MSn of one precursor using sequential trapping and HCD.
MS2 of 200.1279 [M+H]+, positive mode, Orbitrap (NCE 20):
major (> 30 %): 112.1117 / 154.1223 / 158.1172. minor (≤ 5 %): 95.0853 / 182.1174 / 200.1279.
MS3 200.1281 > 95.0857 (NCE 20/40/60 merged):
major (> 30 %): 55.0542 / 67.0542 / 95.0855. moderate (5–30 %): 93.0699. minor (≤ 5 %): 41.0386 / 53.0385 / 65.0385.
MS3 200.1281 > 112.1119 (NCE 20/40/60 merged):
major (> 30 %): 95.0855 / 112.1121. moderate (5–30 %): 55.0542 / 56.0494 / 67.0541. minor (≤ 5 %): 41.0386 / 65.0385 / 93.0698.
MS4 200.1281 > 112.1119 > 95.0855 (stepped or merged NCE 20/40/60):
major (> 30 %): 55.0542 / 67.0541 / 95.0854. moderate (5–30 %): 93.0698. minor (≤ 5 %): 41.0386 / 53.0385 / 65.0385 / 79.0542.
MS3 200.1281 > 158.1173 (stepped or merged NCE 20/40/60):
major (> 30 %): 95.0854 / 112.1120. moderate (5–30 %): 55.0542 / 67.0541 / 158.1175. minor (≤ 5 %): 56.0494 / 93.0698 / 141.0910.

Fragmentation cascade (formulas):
C10H18NO3+ -(C3H7NO3)-> C7H11+
C10H18NO3+ -(C3H4O3)-> C7H14N+ -(H3N)-> C7H11+
C10H18NO3+ -(C2H2O)-> C8H16NO2+
{"formula": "C10H17NO3", "class": "Organic acids and derivatives > Carboxylic acids and derivatives", "smiles": "CC(=O)NC1(C(=O)O)CCC(C)CC1"}
